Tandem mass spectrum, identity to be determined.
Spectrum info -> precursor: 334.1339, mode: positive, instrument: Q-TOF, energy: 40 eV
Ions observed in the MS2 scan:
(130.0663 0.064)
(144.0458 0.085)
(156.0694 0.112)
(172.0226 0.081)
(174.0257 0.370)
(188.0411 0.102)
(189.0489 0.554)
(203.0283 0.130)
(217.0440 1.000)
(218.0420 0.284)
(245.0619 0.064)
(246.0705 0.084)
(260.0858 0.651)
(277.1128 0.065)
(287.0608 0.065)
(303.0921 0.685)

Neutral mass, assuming [M+H]+: 334.1339 - 1.0073 = 333.1266 Da.
There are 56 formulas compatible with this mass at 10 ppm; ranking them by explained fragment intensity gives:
C15H19N5O2S +2.0 ppm, 86%
C9H18F3N5O5 +1.9 ppm, 85%
C14H21ClFN3O3 +3.2 ppm, 76%
In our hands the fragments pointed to C15H19N5O2S: +2.0 ppm, RDBE 9.
Can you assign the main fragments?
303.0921 C14H15N4O2S+, loss of methylamine (CH5N)
260.0858 C13H14N3OS+, loss of C2H6N2O
217.0440 C11H9N2OS+, loss of C4H11N3O
189.0489 C10H9N2S+, loss of C5H11N3O2
174.0257 C9H6N2S+, loss of C6H14N3O2
The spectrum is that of N-{2-[(methylcarbamoyl)amino]ethyl}-3-[2-(methylsulfanyl)-1H-imidazol-1-yl]benzamide, C15H19N5O2S, SMILES CNC(=O)NCCNC(=O)c1cccc(-n2ccnc2SC)c1.
